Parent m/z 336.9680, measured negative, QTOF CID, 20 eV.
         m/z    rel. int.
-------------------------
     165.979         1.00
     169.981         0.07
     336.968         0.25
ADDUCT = [M-H]-
FORMULA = C14H8ClFN2OS2
PRECURSOR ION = C14H7ClFN2OS2-
FRAGMENTS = 169.981 C7H2ClFNO-; 165.979 C7H4NS2-
SMILES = O=C(Nc1ccc(F)cc1Cl)c1cnc(-c2cccs2)s1
